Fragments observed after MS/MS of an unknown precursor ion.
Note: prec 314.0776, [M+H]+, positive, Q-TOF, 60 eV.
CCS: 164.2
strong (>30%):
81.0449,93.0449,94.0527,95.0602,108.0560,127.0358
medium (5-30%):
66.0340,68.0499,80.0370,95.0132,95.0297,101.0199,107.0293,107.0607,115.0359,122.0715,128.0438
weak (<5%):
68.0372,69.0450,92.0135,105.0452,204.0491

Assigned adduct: [M+H]+. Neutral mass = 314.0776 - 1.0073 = 313.0703 Da.
Of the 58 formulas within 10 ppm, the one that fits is C13H13F2N3O2S (+2.1 ppm, RDBE 8).
Consistent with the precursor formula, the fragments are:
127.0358 C7H5F2+, loss of C6H9N3O2S
108.0560 C5H6N3+, loss of C8H8F2O2S
95.0602 C5H7N2+, loss of C8H7F2NO2S
94.0527 C5H6N2+, loss of C8H8F2NO2S
93.0449 C5H5N2+, loss of C8H9F2NO2S
81.0449 C4H5N2+, loss of C9H9F2NO2S
80.0370 C4H4N2+, loss of C9H10F2NO2S
Conclusion: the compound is Cc1cc(F)c(S(=O)(=O)N(C)Cc2cnccn2)cc1F, formula C13H13F2N3O2S.
